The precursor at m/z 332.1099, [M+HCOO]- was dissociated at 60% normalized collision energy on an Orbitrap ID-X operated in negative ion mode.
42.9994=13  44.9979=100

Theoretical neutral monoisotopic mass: 287.1118. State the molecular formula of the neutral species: C18H14BNO2. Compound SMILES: OB(O)c1ccc(-n2c3ccccc3c3ccccc32)cc1.
